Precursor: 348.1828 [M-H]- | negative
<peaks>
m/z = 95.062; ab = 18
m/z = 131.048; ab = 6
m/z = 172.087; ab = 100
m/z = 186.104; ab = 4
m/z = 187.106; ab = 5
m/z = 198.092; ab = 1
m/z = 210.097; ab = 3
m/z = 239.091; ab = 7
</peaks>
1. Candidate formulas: C20H23N5O (-0.5 ppm), C12H25ClFN9 (-1.3 ppm), C19H28ClN3O (-5.8 ppm), C12H24FN7O4 (+7.7 ppm); 27 CHNOPSFCl formulas within 10 ppm
2. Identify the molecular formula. C20H23N5O
3. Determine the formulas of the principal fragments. 186.104 C11H12N3-; 172.087 C10H10N3-; 131.048 C9H7O-; 95.062 C5H7N2-
4. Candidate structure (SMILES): Cc1cc(C)n(-c2ccc(CNC(=O)C(N)Cc3ccccc3)cn2)n1
5. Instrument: Bruker timsTOF Pro 2
6. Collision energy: 40 eV
7. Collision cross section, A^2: 203.7
